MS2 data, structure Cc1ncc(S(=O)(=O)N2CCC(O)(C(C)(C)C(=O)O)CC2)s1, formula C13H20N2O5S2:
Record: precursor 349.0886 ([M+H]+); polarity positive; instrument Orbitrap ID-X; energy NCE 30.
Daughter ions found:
[285.0728:999]
[261.0363:301]
[122.0964:181]
[190.9945:126]
[349.0885:78]
[161.9681:53]
[82.0650:53]
[98.0059:45]
[202.0169:35]
[243.0259:29]
[123.1042:27]
